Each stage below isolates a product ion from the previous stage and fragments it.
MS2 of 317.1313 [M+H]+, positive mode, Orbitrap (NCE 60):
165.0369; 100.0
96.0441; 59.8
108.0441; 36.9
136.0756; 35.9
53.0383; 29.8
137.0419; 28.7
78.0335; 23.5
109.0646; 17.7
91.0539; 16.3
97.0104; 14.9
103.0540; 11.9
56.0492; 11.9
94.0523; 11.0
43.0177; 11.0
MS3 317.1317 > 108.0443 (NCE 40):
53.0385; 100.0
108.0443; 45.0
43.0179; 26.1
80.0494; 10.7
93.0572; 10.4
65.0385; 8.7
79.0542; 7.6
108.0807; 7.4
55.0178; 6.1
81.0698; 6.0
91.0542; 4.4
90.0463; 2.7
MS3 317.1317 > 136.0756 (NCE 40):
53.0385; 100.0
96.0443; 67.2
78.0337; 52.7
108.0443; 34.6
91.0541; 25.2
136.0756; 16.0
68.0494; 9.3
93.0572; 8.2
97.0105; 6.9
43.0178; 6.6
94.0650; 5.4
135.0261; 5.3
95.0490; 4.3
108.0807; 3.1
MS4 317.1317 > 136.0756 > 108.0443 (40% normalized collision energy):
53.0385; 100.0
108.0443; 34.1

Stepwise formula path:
C17H21N2O2S+ -(C11H15NOS)-> C6H6NO+
C17H21N2O2S+ -(C9H11NOS)-> C8H10NO+ -(C2H4)-> C6H6NO+
- Molecular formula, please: C17H20N2O2S
- In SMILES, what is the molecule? CCC(=NNC(=O)c1csc2c1CCCC2)c1ccc(C)o1
